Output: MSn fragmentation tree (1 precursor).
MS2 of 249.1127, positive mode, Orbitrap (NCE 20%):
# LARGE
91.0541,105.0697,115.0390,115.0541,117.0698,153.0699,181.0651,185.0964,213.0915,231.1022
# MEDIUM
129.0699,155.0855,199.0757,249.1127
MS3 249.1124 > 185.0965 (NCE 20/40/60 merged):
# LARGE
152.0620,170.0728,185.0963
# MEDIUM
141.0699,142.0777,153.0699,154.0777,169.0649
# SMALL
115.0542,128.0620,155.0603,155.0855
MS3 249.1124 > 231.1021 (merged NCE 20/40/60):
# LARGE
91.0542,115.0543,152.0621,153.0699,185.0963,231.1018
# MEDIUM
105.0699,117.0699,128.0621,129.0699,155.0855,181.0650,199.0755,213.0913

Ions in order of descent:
C14H17O4+ -(CH4O3)-> C13H13O+
C14H17O4+ -(H2O)-> C14H15O3+
adduct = [M+H]+
formula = C14H16O4
smiles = COC1=CC(=O)OC(CCc2ccccc2)C1O
name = (+)-Dihydrokawain-5-ol
